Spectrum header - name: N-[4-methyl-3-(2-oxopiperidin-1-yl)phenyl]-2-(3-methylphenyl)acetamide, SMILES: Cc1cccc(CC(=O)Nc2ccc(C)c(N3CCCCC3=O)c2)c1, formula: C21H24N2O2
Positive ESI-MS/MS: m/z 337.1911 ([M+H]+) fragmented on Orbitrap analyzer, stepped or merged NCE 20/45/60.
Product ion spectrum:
'79.0538': 3 <C6H7+>
'105.0695': 69 <C8H9+>
'106.0648': 15 <C7H8N+>
'161.1069': 2 <C10H13N2+>
'187.1228': 3 <C12H15N2+>
'205.1334': 21 <C12H17N2O+>
'319.1803': 9 <C21H23N2O+>
'337.1908': 100 <C21H25N2O2+>
